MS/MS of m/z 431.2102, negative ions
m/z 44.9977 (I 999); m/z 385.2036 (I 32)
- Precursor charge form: [M+HCOO]-
- What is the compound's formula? C21H27FN4O2
- Key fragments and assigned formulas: 385.2036 C21H26FN4O2-
- Index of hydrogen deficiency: 10
- What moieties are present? amide; nitrile; pyridine; piperidine; aryl fluoride
- Putative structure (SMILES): N#Cc1cnc(N2CCC(C3(NC(=O)CCC4CCCO4)CC3)CC2)c(F)c1
- Instrument: Orbitrap ID-X
- CE: NCE 20%
